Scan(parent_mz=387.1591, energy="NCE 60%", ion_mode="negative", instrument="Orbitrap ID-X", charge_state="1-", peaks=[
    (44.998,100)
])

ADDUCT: [M+Cl]-
NEUTRAL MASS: 352.1899
CANDIDATE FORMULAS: C16H29FO7 (-0.1 ppm), C20H24N4O2 (-0.6 ppm), C17H33FO2S2 (-2.6 ppm), C13H24N10S (-2.6 ppm), C13H21FN10O (+3.7 ppm); 19 CHNOPSFCl formulas within 5 ppm
FORMULA: C20H24N4O2
SMILES: c12c(nn(C)c1CNC(=O)c1cccc(C(=O)NC3CC3)c1)CCCC2
